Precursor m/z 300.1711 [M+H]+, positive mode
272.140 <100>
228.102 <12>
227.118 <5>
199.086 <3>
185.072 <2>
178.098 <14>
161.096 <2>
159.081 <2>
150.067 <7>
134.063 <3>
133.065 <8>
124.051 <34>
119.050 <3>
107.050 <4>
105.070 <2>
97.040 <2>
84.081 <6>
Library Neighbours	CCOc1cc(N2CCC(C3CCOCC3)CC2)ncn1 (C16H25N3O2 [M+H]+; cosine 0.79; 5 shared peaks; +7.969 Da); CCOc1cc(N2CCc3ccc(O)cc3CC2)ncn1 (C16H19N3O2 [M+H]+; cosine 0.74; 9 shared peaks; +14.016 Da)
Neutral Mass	299.1634
Candidate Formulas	C9H23ClFN7O (+0.5 ppm), C17H21N3O2 (+1.5 ppm), C14H25ClF3N (+3.5 ppm), C11H26ClN3O4 (+8.8 ppm); 23 CHNOPSFCl formulas within 10 ppm
Formula	C17H21N3O2
Precursor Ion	C17H22N3O2+
Diagnostic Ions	84.081 = tetrahydropyridinium (piperidine type)
Name	4-[1-(6-ethoxypyrimidin-4-yl)piperidin-4-yl]phenol
Smiles	CCOc1cc(N2CCC(c3ccc(O)cc3)CC2)ncn1
Instrument	Bruker timsTOF Pro 2
Collision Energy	40 eV
Ccs	179.5
